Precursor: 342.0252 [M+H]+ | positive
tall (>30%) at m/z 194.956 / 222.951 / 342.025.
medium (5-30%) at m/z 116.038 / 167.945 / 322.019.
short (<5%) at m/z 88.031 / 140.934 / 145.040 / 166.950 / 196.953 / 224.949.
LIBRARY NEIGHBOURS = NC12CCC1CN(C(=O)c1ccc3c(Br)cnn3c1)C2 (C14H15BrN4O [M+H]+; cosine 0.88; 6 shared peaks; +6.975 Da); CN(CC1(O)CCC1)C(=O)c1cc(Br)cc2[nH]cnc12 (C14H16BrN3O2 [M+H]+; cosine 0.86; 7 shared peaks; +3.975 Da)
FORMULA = C13H13BrFN3O2
FRAGMENTS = 322.019 C13H13BrN3O2+, 222.951 C8H4BrN2O+
GROUPS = amide, alcohol, pyridine, pyrrolidine, pyrazole, aryl bromide
SMILES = O=C(c1ccc2c(Br)cnn2c1)N1CCC(F)(CO)C1
INSTRUMENT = Bruker timsTOF Pro 2
COLLISION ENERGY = stepped 20/40/60 eV
CCS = 171.1
